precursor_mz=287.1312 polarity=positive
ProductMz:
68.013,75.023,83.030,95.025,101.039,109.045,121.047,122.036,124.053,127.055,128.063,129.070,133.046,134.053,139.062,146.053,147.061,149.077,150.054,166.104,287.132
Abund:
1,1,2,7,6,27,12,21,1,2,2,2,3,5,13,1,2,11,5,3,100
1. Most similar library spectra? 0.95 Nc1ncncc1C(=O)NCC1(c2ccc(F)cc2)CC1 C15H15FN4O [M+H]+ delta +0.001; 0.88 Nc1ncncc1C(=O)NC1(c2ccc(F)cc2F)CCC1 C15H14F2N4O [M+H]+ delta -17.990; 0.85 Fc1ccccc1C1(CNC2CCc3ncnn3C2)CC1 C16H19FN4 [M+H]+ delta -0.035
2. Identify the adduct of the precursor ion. [M+H]+
3. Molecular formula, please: C15H15FN4O
4. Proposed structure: Nc1ncncc1C(=O)NCC1(c2cccc(F)c2)CC1
5. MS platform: Bruker timsTOF Pro 2
6. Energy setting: 20/40/60 eV combined
7. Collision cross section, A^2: 168.3
